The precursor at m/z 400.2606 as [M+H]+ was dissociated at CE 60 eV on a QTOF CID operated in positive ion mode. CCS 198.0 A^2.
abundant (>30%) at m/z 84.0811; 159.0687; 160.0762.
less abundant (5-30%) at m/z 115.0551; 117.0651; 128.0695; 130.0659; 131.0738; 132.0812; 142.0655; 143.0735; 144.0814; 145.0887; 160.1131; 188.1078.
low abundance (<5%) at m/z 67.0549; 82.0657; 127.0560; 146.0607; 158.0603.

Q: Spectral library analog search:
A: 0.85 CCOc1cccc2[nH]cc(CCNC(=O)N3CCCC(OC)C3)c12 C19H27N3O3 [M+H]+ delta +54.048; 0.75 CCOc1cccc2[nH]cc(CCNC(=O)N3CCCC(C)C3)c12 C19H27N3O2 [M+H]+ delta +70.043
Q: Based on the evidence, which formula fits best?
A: C23H33N3O3
Q: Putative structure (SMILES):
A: O(C1CCCC1)C1CCN(C(=O)NCCc2c[nH]c3cccc(OCC)c23)CC1
